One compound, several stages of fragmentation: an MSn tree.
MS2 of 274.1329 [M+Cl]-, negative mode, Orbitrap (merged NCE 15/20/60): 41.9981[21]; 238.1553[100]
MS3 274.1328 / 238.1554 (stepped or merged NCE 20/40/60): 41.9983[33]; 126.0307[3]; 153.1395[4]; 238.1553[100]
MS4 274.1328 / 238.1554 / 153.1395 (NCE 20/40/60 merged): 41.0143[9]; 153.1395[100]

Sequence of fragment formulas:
C12H21ClN3O2-, minus ClH gives C12H20N3O2-
- From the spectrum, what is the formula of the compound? C12H21N3O2
- Name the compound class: Organoheterocyclic compounds > Diazines > Pyrimidines and pyrimidine derivatives
- Which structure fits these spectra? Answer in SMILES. c1(NCCCCCCCC)cc(=O)[nH]c(=O)[nH]1
